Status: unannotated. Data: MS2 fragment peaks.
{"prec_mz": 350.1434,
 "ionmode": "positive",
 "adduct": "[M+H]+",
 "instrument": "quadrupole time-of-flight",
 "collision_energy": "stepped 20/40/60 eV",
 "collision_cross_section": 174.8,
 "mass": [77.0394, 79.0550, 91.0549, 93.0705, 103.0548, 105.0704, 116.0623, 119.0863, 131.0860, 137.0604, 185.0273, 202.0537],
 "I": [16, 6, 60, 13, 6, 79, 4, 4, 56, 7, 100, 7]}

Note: [M+H]+ assumed; M = 350.1434 - 1.0073 = 349.1361 Da.
Mass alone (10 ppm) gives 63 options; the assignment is C18H23NO4S, error +3.9 ppm, RDBE 8.
Identify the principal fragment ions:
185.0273 C8H9O3S+, loss of C10H15NO
131.0860 C10H11+, loss of C8H13NO4S
105.0704 C8H9+, loss of C10H15NO4S
91.0549 C7H7+, loss of C11H17NO4S; benzyl/tropylium
77.0394 C6H5+, loss of C12H19NO4S; phenyl
Portions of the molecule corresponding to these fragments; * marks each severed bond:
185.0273 *S(=O)(=O)c1cc(C)ccc1OC
131.0860 *CC(*)Cc1ccccc1C
105.0704 *Cc1ccccc1C
91.0549 *c1ccccc1C
Taken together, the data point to COc1ccc(C)cc1S(=O)(=O)NC(CO)Cc1ccccc1C (C18H23NO4S).
